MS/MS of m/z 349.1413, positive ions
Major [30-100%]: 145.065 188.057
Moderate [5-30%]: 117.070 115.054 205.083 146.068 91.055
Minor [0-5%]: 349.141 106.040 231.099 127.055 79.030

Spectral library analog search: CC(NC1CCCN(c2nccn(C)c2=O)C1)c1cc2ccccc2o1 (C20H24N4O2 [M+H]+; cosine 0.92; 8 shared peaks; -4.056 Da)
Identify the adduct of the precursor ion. [M+H]+
What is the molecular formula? C18H16N6O2
Identify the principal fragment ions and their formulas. 188.057 C8H6N5O+, 145.065 C10H9O+, 117.070 C9H9+
How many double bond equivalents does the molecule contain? 14
Structural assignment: CC(NC(=O)Nc1cnn(-c2ncccn2)c1)c1cc2ccccc2o1
Which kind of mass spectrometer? Bruker timsTOF Pro 2
Which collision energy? 20/40/60 eV combined
Collision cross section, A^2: 188.0
